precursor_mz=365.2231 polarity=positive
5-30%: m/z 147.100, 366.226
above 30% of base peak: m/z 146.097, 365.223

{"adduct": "[M+H]+", "candidate_formulas": "C23H28N2O2 (+2.0 ppm), C22H33ClO2 (-3.0 ppm), C17H30F2N2O4 (-4.2 ppm); 35 CHNOPSFCl formulas within 10 ppm", "formula": "C23H28N2O2", "fragments": "146.097 C10H12N+", "rdbe": "11", "smiles": "CC(C(=O)NCC1(c2ccccc2)CCOCC1)N1CCc2ccccc21", "instrument": "Bruker timsTOF Pro 2", "collision_energy": "20 eV", "ccs": "191.6"}
